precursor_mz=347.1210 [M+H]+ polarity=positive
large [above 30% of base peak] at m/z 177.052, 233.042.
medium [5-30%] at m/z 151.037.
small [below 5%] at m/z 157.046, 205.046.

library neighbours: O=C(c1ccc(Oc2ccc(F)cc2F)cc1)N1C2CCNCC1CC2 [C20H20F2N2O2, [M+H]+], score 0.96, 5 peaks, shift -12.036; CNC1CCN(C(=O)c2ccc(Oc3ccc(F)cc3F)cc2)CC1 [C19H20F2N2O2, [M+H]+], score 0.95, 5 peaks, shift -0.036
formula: C18H16F2N2O3
fragments: 233.042 C13H7F2O2+; 177.052 C11H7F2+
smiles: O=C1CCN(C(=O)c2ccc(Oc3ccc(F)cc3F)cc2)CCN1
name: 1-[4-(2,4-difluorophenoxy)benzoyl]-1,4-diazepan-5-one
instrument: Bruker timsTOF Pro 2
collision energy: 20/40/60 eV combined
ccs: 183.8
